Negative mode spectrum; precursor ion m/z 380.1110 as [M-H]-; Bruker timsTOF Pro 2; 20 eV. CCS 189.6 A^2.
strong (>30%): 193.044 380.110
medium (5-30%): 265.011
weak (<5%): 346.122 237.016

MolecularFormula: C17H23N3O3S2. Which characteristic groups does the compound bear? amide; thioether; morpholine; thiophene; pyrimidine. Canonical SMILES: Cc1sc2nc(CSCC(=O)N3CC(C)OC(C)C3)[nH]c(=O)c2c1C.
